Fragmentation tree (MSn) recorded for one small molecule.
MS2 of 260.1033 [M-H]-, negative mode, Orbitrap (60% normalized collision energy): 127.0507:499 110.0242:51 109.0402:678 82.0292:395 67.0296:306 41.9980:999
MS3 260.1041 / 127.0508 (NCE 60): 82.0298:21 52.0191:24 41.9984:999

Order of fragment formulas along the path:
C13H14N3O3-, minus C8H7NO gives C5H7N2O2-
Formula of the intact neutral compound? C13H15N3O3. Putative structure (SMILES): O=C1CCC(NC(=O)CCc2cccnc2)C(=O)N1.
